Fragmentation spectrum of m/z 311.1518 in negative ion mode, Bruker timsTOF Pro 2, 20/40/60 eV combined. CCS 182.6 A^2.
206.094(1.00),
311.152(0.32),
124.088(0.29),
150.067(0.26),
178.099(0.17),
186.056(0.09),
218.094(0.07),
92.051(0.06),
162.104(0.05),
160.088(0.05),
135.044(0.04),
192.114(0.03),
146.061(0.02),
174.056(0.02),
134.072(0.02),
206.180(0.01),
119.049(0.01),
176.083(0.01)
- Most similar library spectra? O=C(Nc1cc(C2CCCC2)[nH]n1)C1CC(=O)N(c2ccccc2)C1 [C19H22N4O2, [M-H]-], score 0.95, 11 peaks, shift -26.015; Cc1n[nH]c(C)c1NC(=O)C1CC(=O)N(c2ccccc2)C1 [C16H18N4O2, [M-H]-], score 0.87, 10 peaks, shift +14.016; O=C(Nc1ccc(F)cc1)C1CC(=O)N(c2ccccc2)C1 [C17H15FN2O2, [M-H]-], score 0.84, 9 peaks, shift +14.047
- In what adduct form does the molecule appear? [M-H]-
- State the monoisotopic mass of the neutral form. 312.1586
- So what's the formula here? C17H20N4O2
- Write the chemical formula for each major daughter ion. 218.094 C11H12N3O2-; 206.094 C10H12N3O2-; 186.056 C11H8NO2-; 178.099 C9H12N3O-; 162.104 C9H12N3-; 150.067 C7H8N3O-; 124.088 C6H10N3-; 92.051 C6H6N-
- What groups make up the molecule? amide; lactam; benzene ring; pyrazole
- Connectivity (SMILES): CCc1[nH]nc(NC(=O)C2CC(=O)N(c3ccccc3)C2)c1C
